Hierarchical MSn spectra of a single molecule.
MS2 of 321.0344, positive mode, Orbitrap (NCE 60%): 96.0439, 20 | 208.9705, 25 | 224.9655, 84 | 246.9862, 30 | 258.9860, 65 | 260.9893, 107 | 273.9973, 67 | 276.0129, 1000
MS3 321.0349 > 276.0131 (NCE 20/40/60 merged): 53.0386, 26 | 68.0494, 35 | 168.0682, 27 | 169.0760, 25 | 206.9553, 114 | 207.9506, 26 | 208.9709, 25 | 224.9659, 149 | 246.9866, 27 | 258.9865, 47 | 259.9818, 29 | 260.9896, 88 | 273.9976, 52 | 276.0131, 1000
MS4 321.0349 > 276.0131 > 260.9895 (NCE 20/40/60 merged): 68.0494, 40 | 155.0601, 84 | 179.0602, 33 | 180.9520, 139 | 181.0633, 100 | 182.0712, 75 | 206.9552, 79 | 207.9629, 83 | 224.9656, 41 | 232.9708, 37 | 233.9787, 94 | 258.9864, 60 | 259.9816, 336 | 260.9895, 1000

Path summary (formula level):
C13H14BrN4O+ -(CH3NO)-> C12H11BrN3+ -(CH3)-> C11H8BrN3+
Q: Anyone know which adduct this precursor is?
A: [M+H]+
Q: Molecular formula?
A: C13H13BrN4O
Q: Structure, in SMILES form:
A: NC(=O)C1CCCN1c1ncc2cc(Br)ccc2n1
